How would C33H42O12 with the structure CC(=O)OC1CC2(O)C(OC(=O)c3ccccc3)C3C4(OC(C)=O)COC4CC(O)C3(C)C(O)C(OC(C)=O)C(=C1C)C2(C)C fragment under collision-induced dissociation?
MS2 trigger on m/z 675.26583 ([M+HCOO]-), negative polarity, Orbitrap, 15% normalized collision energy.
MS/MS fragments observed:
121.02894	48	C7H5O2-
587.24847	100	C31H39O11-
629.25409	8
